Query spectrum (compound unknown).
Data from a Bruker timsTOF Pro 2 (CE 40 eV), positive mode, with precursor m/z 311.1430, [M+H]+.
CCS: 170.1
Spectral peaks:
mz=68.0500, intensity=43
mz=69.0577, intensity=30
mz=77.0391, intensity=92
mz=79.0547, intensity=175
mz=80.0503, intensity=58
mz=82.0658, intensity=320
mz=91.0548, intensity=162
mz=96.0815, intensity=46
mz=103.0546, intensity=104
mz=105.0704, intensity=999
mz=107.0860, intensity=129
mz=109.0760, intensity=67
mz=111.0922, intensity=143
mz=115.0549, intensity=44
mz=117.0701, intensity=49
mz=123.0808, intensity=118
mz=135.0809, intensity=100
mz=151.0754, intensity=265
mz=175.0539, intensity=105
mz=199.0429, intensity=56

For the [M+H]+ case the neutral comes to 311.1430 - 1.0073 = 310.1357 Da.
There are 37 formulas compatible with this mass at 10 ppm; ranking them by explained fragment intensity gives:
C13H16F2N6O +1.2 ppm, 100%
C15H22N2O3S +2.0 ppm, 100%
C8H19FN8O2S +6.9 ppm, 95%
C15H19FN2O4 +9.2 ppm, 95%
C9H23N6O2PS +5.3 ppm, 94%
Product-ion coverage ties C15H22N2O3S with C13H16F2N6O; formula assigned as C15H22N2O3S (+2.0 ppm, RDBE 6).
Annotated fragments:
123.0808 C8H11O+, loss of C7H12N2O2S
111.0922 C6H11N2+, loss of C9H12O3S
107.0860 C8H11+, loss of C7H12N2O3S
105.0704 C8H9+, loss of C7H14N2O3S
91.0548 C7H7+, loss of C8H16N2O3S
82.0658 C5H8N+, loss of C10H15NO3S
79.0547 C6H7+, loss of C9H16N2O3S
Fragment-to-structure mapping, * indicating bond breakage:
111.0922 *N1CCC2CNCC21
107.0860 *c1cc(C)cc(C)c1*
105.0704 *c1cc(C)cc(C)c1*
82.0658 *CC1CNCC1*
The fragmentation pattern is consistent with COc1cc(C)cc(C)c1S(=O)(=O)N1CCC2CNCC21, formula C15H22N2O3S.
